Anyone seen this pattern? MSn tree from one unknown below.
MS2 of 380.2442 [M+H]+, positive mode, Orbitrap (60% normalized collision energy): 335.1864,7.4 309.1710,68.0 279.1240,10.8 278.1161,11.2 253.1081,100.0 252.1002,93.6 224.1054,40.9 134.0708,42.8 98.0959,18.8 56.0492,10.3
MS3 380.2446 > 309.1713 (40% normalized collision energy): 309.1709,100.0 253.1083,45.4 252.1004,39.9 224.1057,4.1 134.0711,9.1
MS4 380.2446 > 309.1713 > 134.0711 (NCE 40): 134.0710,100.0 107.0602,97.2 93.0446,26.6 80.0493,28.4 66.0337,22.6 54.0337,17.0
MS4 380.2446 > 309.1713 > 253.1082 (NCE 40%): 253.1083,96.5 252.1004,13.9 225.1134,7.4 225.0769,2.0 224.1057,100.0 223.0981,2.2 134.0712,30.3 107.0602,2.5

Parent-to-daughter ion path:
C22H30N5O+ -(C4H9N)-> C18H21N4O+ -(C4H8)-> C14H13N4O+
1. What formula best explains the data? C22H29N5O
2. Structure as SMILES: CCCCOc1ccc(-c2cc3c(N4CCN(CC)CC4)nccn3n2)cc1
3. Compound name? 1-[2-(4-BUTOXYPHENYL)PYRAZOLO[1,5-A]PYRAZIN-4-YL]-4-ETHYLPIPERAZINE
